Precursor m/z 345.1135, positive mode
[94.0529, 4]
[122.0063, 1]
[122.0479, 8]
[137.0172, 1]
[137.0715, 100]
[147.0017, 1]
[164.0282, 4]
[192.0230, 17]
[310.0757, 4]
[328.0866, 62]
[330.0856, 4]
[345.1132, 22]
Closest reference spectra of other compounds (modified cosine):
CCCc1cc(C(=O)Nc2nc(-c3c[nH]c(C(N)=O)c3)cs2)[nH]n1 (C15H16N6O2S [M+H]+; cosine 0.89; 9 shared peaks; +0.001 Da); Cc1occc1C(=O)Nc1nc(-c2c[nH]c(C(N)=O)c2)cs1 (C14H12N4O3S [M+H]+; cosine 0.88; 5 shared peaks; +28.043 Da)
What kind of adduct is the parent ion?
[M+H]+
Which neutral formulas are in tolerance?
C23H12N4 (+0.1 ppm), C15H16N6O2S (+2.0 ppm), C11H24N2O6S2 (-3.9 ppm), C12H17F5N4S (-9.3 ppm), C20H16N4S (-9.7 ppm); 93 CHNOPSFCl formulas within 10 ppm
Which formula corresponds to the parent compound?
C15H16N6O2S
Main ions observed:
328.0866 C15H14N5O2S+; 310.0757 C15H12N5OS+; 192.0230 C8H6N3OS+; 164.0282 C7H6N3S+; 137.0715 C7H9N2O+
Give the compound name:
N-[4-(5-carbamoyl-1H-pyrrol-3-yl)-1,3-thiazol-2-yl]-5-(propan-2-yl)-1H-pyrazole-3-carboxamide
Predicted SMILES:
CC(C)c1cc(C(=O)Nc2nc(-c3c[nH]c(C(N)=O)c3)cs2)n[nH]1
Which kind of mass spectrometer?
Bruker timsTOF Pro 2
Which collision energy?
stepped 20/40/60 eV
Collision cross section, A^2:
188.9
